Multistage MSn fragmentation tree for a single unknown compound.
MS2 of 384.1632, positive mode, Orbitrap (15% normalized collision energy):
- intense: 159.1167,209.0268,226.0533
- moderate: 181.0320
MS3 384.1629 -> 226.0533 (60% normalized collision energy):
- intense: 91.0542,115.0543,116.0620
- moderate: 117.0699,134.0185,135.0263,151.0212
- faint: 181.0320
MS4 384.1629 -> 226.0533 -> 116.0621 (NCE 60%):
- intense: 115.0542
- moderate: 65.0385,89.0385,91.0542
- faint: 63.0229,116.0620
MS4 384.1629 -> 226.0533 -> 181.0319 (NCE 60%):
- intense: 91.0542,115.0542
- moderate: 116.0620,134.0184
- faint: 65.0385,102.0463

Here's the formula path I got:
C22H26NO3S+ -(C12H14)-> C10H12NO3S+ -(CH4NO3S)-> C9H8+
C22H26NO3S+ -(C12H14)-> C10H12NO3S+ -(CH3NO)-> C9H9O2S+
adduct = [M+H]+
formula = C22H25NO3S
smiles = Cc1cccc(C2(NC(=O)C3CCS(=O)(=O)c4ccccc43)CCCC2)c1
